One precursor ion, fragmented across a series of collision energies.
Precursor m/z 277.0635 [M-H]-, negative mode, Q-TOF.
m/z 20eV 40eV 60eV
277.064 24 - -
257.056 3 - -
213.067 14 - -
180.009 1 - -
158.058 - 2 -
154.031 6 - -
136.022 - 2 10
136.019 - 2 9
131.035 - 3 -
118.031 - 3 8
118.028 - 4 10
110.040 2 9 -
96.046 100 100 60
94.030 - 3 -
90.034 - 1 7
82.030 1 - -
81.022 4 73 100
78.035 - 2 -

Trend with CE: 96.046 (C5H6NO-) dominant early, 81.022 (C4H3NO-) dominant late.
Q: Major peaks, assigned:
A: 213.067 C12H9N2O2-; 96.046 C5H6NO-; 81.022 C4H3NO-
Q: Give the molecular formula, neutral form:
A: C13H11FN2O4
Q: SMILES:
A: Cc1cc(CC(=O)Nc2cc(C(=O)O)ccc2F)no1
